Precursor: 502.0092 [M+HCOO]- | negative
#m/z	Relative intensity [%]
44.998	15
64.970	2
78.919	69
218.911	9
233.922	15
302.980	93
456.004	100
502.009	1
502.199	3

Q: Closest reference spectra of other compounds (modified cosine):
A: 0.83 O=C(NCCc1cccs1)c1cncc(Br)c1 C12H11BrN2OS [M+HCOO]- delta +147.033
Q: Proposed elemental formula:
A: C17H20BrN3O3S2
Q: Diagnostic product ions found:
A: 78.919 = bromide
Q: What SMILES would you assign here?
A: c1cc(Br)cc(S(=O)(=O)N2CCN(C(=O)NC(C)c3cccs3)CC2)c1
Q: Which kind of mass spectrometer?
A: Orbitrap ID-X, MSn scans merged into one pseudo-MS2
Q: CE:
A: merged NCE 15/20/40/60
